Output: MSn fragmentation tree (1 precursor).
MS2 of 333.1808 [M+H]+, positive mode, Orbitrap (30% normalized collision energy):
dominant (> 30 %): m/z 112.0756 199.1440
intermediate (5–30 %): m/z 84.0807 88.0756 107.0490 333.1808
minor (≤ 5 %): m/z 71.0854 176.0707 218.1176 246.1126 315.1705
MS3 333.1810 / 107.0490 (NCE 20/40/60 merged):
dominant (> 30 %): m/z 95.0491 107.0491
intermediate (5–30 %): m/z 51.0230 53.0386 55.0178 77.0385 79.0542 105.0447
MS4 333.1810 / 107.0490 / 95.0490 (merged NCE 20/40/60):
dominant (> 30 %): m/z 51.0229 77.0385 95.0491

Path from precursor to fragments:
C18H25N2O4+, minus C11H18N2O3 gives C7H7O+, minus C gives C6H7O+
- What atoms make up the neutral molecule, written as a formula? C18H24N2O4
- Inferred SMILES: O=C(Cc1cccc(O)c1)N1CCC(C(=O)N2CCOCC2)CC1
